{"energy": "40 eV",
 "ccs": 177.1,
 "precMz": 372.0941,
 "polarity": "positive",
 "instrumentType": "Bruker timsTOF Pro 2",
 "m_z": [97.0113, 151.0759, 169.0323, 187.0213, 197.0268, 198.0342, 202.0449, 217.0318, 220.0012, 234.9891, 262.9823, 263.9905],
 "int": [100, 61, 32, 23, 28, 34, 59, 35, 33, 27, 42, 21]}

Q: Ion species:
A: [M+H]+
Q: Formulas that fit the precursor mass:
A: C15H19FN3O3PS (-0.1 ppm), C16H21NO5S2 (+1.9 ppm), C11H22ClF4N3S2 (-3.1 ppm); 127 CHNOPSFCl formulas within 10 ppm
Q: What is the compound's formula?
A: C16H21NO5S2
Q: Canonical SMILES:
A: O=S(=O)(c1ccc(OC)c(OC)c1)N(CCOC)Cc1cccs1
